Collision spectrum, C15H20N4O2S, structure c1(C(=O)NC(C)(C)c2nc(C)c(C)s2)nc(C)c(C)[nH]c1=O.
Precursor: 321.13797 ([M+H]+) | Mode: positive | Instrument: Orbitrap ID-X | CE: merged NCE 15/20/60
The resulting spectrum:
154.06833 (100)
168.07672 (34)
87.02638 (23)
141.06598 (16)
53.03871 (8)
321.13844 (8)
114.03732 (5)
44.97951 (3)
54.03395 (2)
58.99513 (2)
